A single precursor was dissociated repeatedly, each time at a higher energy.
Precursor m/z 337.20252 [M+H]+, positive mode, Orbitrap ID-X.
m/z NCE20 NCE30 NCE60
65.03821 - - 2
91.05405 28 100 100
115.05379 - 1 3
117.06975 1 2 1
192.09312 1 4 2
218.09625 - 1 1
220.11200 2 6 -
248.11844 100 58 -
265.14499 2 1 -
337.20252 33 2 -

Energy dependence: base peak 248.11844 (C16H14N3+) at low CE -> 91.05405 (C7H7+) at high CE.
Q: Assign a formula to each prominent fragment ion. 248.11844 C16H14N3+; 91.05405 C7H7+. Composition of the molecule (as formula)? C20H24N4O. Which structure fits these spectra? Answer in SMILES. CC(C)(CO)NCc1nn(Cc2ccccc2)nc1-c1ccccc1.
